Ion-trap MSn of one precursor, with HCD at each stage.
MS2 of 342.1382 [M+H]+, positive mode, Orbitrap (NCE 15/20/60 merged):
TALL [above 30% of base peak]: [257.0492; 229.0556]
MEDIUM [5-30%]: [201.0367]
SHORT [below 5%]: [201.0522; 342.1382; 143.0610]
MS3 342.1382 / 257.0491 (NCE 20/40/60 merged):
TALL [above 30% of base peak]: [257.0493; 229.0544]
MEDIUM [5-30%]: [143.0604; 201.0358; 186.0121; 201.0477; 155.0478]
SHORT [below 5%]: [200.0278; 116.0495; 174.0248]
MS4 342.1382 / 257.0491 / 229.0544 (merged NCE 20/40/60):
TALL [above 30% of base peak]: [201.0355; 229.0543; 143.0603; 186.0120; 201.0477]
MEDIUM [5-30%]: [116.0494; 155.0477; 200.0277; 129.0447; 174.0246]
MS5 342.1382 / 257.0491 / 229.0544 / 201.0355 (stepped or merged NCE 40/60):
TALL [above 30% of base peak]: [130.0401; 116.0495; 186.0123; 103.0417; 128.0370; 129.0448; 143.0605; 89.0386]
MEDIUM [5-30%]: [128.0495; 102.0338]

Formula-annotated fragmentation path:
C17H20N5OS+, minus C5H11N gives C12H9N4OS+, minus CO gives C11H9N4S+, minus CH2N gives C10H7N3S+
1. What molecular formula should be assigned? C17H19N5OS
2. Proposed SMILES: Cn1c2ccccc2c2nnc(SCC(=O)N3CCCCC3)nc21
